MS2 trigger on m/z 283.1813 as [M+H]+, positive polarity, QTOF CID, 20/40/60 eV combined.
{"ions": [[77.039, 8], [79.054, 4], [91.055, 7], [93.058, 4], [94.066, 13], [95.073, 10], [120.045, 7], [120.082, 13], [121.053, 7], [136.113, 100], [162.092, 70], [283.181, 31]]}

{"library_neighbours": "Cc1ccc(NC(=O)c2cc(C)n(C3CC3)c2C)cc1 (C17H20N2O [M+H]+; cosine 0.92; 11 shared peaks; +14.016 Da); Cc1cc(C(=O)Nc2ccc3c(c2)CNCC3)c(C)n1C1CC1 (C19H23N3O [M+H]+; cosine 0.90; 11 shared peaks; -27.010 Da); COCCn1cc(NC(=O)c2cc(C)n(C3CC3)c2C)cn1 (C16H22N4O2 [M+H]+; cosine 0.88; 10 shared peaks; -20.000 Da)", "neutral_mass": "282.1732", "candidate_formulas": "C10H24ClFN6 (+1.9 ppm), C18H22N2O (+2.9 ppm), C8H23FN8S (-3.6 ppm), C17H27ClO (-3.6 ppm), C14H28ClFO2 (-7.7 ppm); 14 CHNOPSFCl formulas within 10 ppm", "formula": "C18H22N2O", "diagnostic_ions": "77.039 = phenyl", "smiles": "Cc1ccc(NC(=O)c2cc(C)n(C3CC3)c2C)c(C)c1"}
